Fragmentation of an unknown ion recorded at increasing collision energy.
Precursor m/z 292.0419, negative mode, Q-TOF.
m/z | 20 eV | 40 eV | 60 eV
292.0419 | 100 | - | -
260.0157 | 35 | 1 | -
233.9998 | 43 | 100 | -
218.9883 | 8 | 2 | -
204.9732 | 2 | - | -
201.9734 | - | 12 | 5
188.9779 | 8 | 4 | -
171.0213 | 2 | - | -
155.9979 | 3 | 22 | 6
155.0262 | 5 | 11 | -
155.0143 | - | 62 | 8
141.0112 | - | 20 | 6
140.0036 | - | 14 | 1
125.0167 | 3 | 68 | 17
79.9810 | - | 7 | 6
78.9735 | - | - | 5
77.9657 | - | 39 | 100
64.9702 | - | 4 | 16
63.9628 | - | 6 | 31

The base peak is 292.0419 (C11H15ClNO4S-) when the collision energy is low and 77.9657 (NO2S-) when it is high.
Ionization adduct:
[M-H]-
Molecular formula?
C11H16ClNO4S
Deduced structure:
COc1cc(C)c(Cl)cc1S(=O)(=O)NCC(C)O
